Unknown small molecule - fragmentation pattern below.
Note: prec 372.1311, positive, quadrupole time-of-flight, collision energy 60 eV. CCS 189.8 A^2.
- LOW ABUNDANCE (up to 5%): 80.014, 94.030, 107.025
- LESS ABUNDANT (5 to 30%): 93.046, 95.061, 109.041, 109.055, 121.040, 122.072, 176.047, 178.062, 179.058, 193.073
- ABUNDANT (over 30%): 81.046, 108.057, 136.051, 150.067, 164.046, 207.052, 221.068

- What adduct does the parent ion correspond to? [M+H]+
- What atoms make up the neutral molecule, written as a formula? C17H17N5O5
- Annotated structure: n1(C)c(=O)[nH]c(=O)c2nc(CCC(=O)Nc3ccccc3OC)c(O)nc21
